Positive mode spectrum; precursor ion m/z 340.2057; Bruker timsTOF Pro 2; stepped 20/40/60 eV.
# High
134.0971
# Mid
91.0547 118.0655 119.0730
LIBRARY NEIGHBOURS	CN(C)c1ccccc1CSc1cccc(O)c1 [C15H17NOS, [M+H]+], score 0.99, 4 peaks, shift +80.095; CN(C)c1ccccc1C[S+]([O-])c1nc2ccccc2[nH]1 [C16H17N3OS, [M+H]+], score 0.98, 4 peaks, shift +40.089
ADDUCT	[M+H]+
FORMULA	C17H29N3O2S
FRAGMENTS	134.0971 C9H12N+, 119.0730 C8H9N+, 118.0655 C8H8N+, 91.0547 C7H7+
DIAGNOSTIC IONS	91.0547 = benzyl/tropylium
GROUPS	tertiary amine; aniline nitrogen; sulfonamide; benzene ring; piperidine
SMILES	CCCS(=O)(=O)NC1CCN(Cc2ccccc2N(C)C)CC1
